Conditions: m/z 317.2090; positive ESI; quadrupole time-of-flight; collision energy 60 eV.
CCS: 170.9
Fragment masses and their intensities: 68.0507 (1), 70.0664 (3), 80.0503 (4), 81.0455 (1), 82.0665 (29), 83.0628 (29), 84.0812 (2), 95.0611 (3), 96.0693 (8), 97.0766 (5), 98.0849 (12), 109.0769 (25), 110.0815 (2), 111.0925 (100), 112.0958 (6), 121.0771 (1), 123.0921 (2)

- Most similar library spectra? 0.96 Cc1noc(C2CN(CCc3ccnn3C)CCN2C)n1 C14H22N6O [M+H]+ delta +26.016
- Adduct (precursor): [M+H]+
- Theoretical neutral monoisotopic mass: 316.2012
- What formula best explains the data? C16H24N6O
- Fragment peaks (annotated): 111.0925 C6H11N2+, 109.0769 C6H9N2+, 82.0665 C5H8N+
- Substructures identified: tertiary amine, piperazine, pyrazole
- Which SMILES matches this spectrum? CN1CCN(CCc2ccnn2C)CC1c1nc(C2CC2)no1
